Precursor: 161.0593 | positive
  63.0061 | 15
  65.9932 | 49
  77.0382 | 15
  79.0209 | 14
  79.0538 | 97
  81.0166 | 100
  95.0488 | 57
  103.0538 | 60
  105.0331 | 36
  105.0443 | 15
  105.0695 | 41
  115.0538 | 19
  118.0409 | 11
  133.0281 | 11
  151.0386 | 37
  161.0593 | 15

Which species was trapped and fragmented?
[M+H-H2O]+
Elemental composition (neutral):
C10H10O3
Rings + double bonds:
6
What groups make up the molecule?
carboxylic acid; benzene ring
Any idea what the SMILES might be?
c1cc(C(=O)O)c2c(c1)C(C)CO2
Which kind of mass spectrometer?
Orbitrap ID-X
Which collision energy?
NCE 45
